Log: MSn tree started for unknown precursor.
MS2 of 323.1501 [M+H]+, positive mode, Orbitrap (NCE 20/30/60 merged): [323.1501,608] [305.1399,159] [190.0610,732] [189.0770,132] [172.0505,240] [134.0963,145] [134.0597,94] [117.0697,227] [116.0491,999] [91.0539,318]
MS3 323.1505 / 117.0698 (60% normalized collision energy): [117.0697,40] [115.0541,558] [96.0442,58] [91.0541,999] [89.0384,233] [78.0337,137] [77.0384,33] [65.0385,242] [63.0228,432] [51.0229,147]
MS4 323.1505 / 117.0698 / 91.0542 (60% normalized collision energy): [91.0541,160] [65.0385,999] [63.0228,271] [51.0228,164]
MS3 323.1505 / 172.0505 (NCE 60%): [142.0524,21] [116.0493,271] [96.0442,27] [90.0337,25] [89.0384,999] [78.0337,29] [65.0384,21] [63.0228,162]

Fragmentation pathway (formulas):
C18H19N4O2+, minus C9H10N4O2 gives C9H9+, minus C2H2 gives C7H7+
C18H19N4O2+, minus C9H13NO gives C9H6N3O+
{"formula": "C18H18N4O2", "smiles": "O=C(NC(CO)Cc1ccccc1)c1cc(-c2ccccn2)n[nH]1"}
